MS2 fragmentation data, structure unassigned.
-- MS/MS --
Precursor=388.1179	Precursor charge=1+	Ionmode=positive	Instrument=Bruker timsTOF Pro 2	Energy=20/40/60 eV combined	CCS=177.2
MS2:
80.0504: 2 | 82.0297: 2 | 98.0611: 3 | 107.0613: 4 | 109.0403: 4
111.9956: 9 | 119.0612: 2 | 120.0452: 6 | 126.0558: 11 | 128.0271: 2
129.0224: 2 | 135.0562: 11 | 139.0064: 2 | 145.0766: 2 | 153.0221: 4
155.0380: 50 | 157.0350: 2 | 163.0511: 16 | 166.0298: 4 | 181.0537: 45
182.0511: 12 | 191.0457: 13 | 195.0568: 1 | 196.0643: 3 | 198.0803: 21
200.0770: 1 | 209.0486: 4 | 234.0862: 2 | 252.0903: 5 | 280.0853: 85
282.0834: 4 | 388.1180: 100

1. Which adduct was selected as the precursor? [M+H]+
2. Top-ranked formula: C18H18ClN5O3
3. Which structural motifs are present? amide, pyridine, piperazine, furan, aryl chloride
4. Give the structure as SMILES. O=C(CCc1nc(-c2ccoc2)no1)N1CCN(c2ncccc2Cl)CC1
